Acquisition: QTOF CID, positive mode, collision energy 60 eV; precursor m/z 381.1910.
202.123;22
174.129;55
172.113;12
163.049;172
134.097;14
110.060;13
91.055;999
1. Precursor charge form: [M+H]+
2. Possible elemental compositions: C15H25N8O2P (-0.2 ppm), C21H24N4O3 (-2.9 ppm), C19H23F3N4O (+3.5 ppm), C24H28O2S (+7.2 ppm), C19H29N2O4P (-7.3 ppm); 70 CHNOPSFCl formulas within 10 ppm
3. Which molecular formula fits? C19H23F3N4O
4. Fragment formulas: 163.049 C6H6F3N2+
5. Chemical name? 1-benzyl-N-{[1-(2,2,2-trifluoroethyl)-1H-imidazol-2-yl]methyl}piperidine-3-carboxamide
6. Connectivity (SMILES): O=C(NCc1nccn1CC(F)(F)F)C1CCCN(Cc2ccccc2)C1
